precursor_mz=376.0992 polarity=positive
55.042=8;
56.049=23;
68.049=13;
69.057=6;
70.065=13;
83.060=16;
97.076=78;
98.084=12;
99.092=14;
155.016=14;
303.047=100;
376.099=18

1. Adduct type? [M+H]+
2. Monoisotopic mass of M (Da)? 375.0923
3. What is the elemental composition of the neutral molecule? C14H21N3O5S2
4. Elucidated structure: CCNC(=O)CN1CCN(S(=O)(=O)c2cc(C(=O)O)sc2C)CC1
5. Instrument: Orbitrap ID-X, MSn scans merged into one pseudo-MS2
6. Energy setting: merged NCE 20/30/40/60
